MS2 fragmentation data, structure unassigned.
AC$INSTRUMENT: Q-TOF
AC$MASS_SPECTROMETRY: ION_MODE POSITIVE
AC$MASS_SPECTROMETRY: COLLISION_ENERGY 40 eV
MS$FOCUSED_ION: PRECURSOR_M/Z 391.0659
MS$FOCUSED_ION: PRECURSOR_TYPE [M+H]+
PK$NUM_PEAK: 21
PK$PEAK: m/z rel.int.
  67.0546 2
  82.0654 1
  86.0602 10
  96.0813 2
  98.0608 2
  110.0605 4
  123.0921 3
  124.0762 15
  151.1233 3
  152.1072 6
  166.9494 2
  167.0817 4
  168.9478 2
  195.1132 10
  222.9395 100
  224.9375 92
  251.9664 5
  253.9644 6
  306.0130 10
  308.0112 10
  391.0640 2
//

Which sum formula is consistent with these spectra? C18H19BrN2O3
Connectivity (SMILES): O=C(c1cc2cc(Br)ccc2o1)N1CCC(N2CCCC2=O)CC1
Compound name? 1-[1-(5-bromo-1-benzofuran-2-carbonyl)piperidin-4-yl]pyrrolidin-2-one
